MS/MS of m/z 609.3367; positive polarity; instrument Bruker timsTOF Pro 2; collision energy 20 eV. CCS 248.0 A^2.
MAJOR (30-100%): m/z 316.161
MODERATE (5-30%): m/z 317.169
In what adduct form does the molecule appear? [2M+Na]+. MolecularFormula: C15H23N3O3. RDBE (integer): 6.
